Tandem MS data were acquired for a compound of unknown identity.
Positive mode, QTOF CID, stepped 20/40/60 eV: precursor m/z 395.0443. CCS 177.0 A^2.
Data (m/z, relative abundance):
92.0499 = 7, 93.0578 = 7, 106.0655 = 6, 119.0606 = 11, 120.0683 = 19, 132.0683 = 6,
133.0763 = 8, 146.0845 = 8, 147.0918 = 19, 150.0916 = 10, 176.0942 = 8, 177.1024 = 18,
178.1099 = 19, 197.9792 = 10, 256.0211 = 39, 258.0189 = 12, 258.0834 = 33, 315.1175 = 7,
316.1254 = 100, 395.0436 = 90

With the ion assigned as [M+H]+, the free molecule has mass 395.0443 - 1.0073 = 394.0370.
The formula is C14H20BrFN2O3S (+2.1 ppm, RDBE 5).
Subformula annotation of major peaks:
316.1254 C14H21FN2O3S+, loss of a bromine radical (Br)
315.1175 C14H20FN2O3S+, loss of hydrogen bromide (BrH)
197.9792 C7H7BrN2+, loss of C7H14FO3S
178.1099 C10H14N2O+, loss of C4H7BrFO2S
177.1024 C10H13N2O+, loss of C4H8BrFO2S
176.0942 C10H12N2O+, loss of C4H9BrFO2S
147.0918 C9H11N2+, loss of C5H10BrFO3S
Parts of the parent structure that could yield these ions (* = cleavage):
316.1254 *c1ccc(N2CCOCC2)cc1NS(=O)(=O)CCCCF
315.1175 *c1ccc(N2CCOCC2)cc1NS(=O)(=O)CCCCF
178.1099 *Nc1cc(N2CCOCC2)ccc1*
177.1024 *Nc1cc(N2CCOCC2)ccc1*
The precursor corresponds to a C14H20BrFN2O3S species with structure O=S(=O)(CCCCF)Nc1cc(N2CCOCC2)ccc1Br.
